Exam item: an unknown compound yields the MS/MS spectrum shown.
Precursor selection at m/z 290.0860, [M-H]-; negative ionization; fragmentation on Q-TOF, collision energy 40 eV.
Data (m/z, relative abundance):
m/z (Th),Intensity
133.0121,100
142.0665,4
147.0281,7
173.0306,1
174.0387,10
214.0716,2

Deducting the [M-H]- adduct from the precursor gives 290.0860 + 1.0073 = 291.0933 Da.
Mass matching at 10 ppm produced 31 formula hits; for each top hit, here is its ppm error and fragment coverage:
C15H17NO3S +1.2 ppm, 100%
C9H18N5O2PS +4.8 ppm, 100%
C11H16F2N3O2P -5.3 ppm, 100%
C13H14FN5S -7.3 ppm, 100%
C7H13F4N5O3 -7.5 ppm, 100%
Although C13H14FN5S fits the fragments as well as C15H17NO3S does, the formula is C15H17NO3S (+1.2 ppm, RDBE 8).
Explaining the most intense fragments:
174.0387 C10H8NS-, loss of C5H8O3
147.0281 C9H7S-, loss of C6H9NO3
133.0121 C8H5S-, loss of C7H11NO3
Pieces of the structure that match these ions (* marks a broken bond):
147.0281 *Cc1csc2ccccc12
133.0121 *c1csc2ccccc12
Record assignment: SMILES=COC1(C(=O)O)CCN(Cc2csc3ccccc23)C1; formula=C15H17NO3S
